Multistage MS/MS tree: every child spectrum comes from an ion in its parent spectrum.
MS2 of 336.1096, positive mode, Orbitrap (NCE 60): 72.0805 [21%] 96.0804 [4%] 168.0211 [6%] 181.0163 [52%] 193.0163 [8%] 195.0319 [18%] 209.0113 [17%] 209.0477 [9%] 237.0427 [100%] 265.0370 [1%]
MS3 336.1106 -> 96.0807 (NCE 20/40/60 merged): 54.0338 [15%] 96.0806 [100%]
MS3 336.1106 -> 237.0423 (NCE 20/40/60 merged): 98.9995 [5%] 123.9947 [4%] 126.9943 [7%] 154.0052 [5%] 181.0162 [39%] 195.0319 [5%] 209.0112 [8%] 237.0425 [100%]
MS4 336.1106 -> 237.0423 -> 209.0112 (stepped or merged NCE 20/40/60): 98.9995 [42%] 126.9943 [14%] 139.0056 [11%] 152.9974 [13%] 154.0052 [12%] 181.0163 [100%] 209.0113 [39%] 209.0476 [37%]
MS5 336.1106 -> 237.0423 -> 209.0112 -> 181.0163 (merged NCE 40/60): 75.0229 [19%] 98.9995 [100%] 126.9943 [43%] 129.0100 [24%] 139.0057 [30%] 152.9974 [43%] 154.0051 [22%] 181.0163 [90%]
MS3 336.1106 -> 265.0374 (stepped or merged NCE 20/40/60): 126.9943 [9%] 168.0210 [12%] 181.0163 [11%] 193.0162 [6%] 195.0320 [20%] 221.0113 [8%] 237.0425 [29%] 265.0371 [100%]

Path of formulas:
C16H19ClN3O3+ -(C10H9ClN2O3)-> C6H10N+
C16H19ClN3O3+ -(C5H9NO)-> C11H10ClN2O2+ -(C2H4)-> C9H6ClN2O2+ -(CO)-> C8H6ClN2O+
C16H19ClN3O3+ -(C4H9N)-> C12H10ClN2O3+
Q: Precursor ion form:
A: [M+H]+
Q: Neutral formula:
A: C16H18ClN3O3
Q: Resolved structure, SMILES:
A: O=C(C1CN(c2nc3cc(Cl)ccc3o2)CCO1)N1CCCC1
Q: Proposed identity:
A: 5-chloro-2-[2-(pyrrolidine-1-carbonyl)morpholin-4-yl]-1,3-benzoxazole
